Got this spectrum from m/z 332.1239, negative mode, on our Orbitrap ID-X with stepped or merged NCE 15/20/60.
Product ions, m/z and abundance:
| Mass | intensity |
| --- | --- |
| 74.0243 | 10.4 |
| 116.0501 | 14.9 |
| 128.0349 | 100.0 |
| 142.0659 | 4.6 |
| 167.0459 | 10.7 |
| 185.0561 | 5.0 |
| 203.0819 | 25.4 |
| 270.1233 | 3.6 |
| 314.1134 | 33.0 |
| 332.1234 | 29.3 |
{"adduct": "[M-H]-", "formula": "C16H19N3O5", "name": "Bestim", "smiles": "NC(CCC(=O)NC(Cc1c[nH]c2ccccc12)C(=O)O)C(=O)O"}
